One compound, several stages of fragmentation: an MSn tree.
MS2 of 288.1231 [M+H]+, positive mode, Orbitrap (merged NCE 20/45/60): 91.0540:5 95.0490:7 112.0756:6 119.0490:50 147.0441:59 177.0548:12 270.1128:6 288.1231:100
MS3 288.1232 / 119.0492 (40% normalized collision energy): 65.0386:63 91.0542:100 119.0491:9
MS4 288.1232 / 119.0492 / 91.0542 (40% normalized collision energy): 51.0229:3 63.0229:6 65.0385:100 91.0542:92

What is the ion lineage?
C16H18NO4+, minus C8H11NO3 gives C8H7O+, minus CO gives C7H7+
{"formula": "C16H17NO4", "class": "Lycorine-type amaryllidaceae alkaloids", "name": "lycorine", "smiles": "OC1C=C2CCN3Cc4cc5c(cc4C(C1O)C23)OCO5"}
